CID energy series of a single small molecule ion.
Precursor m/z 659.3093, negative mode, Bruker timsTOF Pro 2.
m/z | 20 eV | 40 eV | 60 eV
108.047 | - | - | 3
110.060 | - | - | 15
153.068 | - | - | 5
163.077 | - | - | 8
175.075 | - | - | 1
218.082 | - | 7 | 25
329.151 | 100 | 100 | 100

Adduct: [2M-H]-
Formula: C18H22N2O4
Smiles: Cc1cccc(CC(CNC(=O)C2(C#N)CCOCC2)C(=O)O)c1
